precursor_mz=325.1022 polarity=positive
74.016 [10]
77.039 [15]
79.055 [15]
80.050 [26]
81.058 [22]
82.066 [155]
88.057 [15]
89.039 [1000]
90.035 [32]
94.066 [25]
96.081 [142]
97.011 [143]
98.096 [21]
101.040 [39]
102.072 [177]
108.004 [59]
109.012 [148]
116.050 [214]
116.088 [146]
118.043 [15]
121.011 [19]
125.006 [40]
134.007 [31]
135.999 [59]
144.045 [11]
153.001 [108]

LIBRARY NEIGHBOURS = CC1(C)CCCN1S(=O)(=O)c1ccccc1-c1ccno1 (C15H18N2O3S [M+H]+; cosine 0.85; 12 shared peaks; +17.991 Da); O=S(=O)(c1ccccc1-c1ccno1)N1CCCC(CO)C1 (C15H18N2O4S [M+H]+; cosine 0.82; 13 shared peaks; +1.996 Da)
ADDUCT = [M+H]+
FORMULA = C15H17FN2O3S
RDBE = 8
SMILES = O=S(=O)(c1ccccc1-c1ccno1)N1CCCC(C)(F)C1
NAME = 3-fluoro-3-methyl-1-[2-(1,2-oxazol-5-yl)benzenesulfonyl]piperidine
INSTRUMENT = Bruker timsTOF Pro 2
COLLISION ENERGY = 60 eV
CCS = 161.2
